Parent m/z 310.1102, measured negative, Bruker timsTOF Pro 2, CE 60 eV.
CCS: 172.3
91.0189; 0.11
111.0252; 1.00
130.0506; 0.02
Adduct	[M-H]-
Candidate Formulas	C8H18FN7O3S (-0.4 ppm), C15H18FNO5 (+1.8 ppm), C14H19FN3O2P (-7.8 ppm), C8H18F5N5S (-9.1 ppm), C19H18FNS (+9.9 ppm); 39 CHNOPSFCl formulas within 10 ppm
Formula	C15H18FNO5
Smiles	O=C(O)C1COCCN1C(=O)CCCOc1ccccc1F
